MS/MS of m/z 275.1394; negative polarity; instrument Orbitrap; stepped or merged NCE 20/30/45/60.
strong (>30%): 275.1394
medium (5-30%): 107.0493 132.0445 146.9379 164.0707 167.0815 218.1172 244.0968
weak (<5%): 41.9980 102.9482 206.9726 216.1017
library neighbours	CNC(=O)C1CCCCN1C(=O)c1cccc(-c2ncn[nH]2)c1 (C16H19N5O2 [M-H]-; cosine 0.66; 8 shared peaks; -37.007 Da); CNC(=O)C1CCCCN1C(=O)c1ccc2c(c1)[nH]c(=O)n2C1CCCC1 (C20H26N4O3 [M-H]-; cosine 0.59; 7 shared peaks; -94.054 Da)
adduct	[M-H]-
candidate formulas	C13H22F2N2S (-1.8 ppm), C10H20F4N2O2 (+2.1 ppm), C15H20N2O3 (-2.6 ppm); 7 CHNOPSFCl formulas within 5 ppm
formula	C15H20N2O3
fragments	244.0968 C14H14NO3-; 218.1172 C13H16NO2-; 216.1017 C13H14NO2-; 167.0815 C8H11N2O2-; 164.0707 C9H10NO2-; 132.0445 C8H6NO-; 107.0493 C7H7O-; 41.9980 CNO-
neutral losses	CH5N (methylamine) to 244.0968
diagnostic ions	41.9980 = cyanate
rdbe	7
smiles	CNC(=O)C1CCCCN1C(=O)c1ccc(C)c(O)c1
